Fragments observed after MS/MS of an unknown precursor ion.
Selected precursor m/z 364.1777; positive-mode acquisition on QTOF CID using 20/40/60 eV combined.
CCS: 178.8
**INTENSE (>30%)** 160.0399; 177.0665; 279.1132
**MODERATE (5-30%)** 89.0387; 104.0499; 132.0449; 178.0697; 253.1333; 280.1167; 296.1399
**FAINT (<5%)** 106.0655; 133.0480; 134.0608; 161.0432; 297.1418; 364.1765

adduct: [M+H]+
neutral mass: 363.1695
precursor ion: C20H22N5O2+
formula: C20H21N5O2
rdbe: 13
groups: amide; urea; benzene ring; pyrazole
smiles: c1cnn(Cc2ccc(CNC(=O)c3ccc(CNC(N)=O)cc3)cc2)c1
